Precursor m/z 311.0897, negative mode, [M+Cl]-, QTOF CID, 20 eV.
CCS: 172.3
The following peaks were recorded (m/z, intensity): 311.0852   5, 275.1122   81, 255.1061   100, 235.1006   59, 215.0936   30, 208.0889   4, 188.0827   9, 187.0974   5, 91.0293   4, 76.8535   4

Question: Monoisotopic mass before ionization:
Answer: 276.1198
Question: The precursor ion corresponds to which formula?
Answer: C11H15ClF3N4O-
Question: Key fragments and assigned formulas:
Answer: 275.1122 C11H14F3N4O-, 255.1061 C11H13F2N4O-, 235.1006 C11H12FN4O-
Question: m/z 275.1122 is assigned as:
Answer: C11H14F3N4O-
Question: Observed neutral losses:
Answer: ClH (hydrogen chloride) to 275.1122
Question: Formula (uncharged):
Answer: C11H15F3N4O
Question: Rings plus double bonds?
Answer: 5
Question: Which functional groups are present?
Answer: amide, secondary amine, pyrrolidine, pyrazole, trifluoromethyl
Question: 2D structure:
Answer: n1ccc(CNC(=O)C2CNCC2C(F)(F)F)n1C
